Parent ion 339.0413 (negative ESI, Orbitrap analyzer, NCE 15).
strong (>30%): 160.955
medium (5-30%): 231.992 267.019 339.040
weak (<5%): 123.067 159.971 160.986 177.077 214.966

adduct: [M-H]-
candidate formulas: C17H12ClF3O2 (+2.3 ppm), C14H14Cl2N4O2 (-2.4 ppm), C10H20ClF2O4PS (+2.7 ppm), C10H14FN2O8P (+4.1 ppm), C13H10F6N2S (+5.0 ppm); 68 CHNOPSFCl formulas within 5 ppm
formula: C14H14Cl2N4O2
fragments: 267.019 C11H9Cl2N4-; 123.067 C5H7N4-
smiles: CC(Oc1cc(Cl)ccc1Cl)C(=O)NN=Cc1ccnn1C
name: 2-(2,5-dichlorophenoxy)-N'-[(E)-(1-methyl-1H-pyrazol-5-yl)methylidene]propanehydrazide
